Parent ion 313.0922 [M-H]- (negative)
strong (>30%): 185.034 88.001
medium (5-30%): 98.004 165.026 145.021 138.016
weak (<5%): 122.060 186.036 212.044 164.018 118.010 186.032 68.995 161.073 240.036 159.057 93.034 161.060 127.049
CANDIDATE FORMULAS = C13H13F3N4O2 (+1.3 ppm), C10H17ClF6N2 (+3.3 ppm), C11H12F6N4 (+9.1 ppm), C12H21Cl2FN2O2 (+9.8 ppm); 55 CHNOPSFCl formulas within 10 ppm
FORMULA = C13H13F3N4O2
FRAGMENTS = 212.044 C9H5F3N3-, 185.034 C8H4F3N2-, 165.026 C8H3F2N2-, 145.021 C8H2FN2-
GROUPS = amide; pyridine; imidazole; trifluoromethyl
SMILES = c1(C(F)(F)F)cn2cc(C(=O)NC(CC)C(N)=O)ccc2n1
NAME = (2R)-2-{[2-(trifluoromethyl)imidazo[1,2-a]pyridin-6-yl]formamido}butanamide
INSTRUMENT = Bruker timsTOF Pro 2
COLLISION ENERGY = 60 eV
CCS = 169.0
